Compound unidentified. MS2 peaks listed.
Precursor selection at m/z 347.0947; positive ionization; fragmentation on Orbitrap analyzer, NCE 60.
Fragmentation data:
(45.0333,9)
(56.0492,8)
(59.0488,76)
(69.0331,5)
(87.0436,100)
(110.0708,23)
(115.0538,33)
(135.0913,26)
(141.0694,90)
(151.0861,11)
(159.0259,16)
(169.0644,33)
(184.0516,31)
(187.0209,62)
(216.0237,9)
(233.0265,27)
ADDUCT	[M+H]+
FORMULA	C18H18O5S
SMILES	CCOC(=O)C(C)(C)Oc1cccc2c1S(=O)(=O)c1ccccc1-2
